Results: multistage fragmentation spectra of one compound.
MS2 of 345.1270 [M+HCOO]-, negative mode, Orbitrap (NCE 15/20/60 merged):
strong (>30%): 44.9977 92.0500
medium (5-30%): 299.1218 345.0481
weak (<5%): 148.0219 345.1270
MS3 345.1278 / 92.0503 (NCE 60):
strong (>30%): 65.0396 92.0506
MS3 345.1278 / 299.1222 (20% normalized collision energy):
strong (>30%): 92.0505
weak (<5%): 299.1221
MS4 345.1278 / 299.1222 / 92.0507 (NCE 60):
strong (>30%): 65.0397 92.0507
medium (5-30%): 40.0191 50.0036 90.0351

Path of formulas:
C18H21N2O3S-, minus C12H15NO3S gives C6H6N-
C18H21N2O3S-, minus CH2O2 gives C17H19N2OS-, minus C11H13NOS gives C6H6N-
FORMULA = C17H20N2OS
SMILES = O=C(NCC1(c2cccs2)CCCC1)Nc1ccccc1
